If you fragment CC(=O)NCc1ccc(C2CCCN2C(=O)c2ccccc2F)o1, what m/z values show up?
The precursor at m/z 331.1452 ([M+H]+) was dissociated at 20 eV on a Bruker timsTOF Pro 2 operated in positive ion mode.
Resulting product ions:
mass	rel. int. %
105.071	2
121.065	7
123.024	73
133.065	58
140.051	27
150.092	3
192.083	100
260.109	27
272.109	76
289.135	16
Collision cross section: 168.2
